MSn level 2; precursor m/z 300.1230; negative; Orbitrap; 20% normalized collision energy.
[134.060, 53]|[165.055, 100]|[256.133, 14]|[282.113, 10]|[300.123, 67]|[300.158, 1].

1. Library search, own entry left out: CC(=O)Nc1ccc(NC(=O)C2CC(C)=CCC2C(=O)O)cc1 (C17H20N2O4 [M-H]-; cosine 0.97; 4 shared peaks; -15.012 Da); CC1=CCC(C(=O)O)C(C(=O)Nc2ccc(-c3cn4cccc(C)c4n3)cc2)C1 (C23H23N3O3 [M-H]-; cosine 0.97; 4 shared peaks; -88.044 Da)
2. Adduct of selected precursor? [M-H]-
3. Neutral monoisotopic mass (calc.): 301.1314
4. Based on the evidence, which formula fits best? C17H19NO4
5. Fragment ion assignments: 256.133 C16H18NO2-, 165.055 C9H9O3-, 134.060 C8H8NO-
6. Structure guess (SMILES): CC(=O)c1cccc(NC(=O)C2C3CCC(C3)C2C(=O)O)c1
